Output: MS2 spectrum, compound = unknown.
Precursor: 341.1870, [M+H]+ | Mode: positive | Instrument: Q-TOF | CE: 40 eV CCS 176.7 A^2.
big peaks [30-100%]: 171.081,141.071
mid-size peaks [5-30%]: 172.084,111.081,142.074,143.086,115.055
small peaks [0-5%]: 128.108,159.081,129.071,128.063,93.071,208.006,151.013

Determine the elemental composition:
C20H24N2O3
Compound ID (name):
1-[(2-methoxynaphthalen-1-yl)methyl]-3-{2-oxabicyclo[4.2.0]octan-7-yl}urea
Structural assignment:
COc1ccc2ccccc2c1CNC(=O)NC1CC2OCCCC12
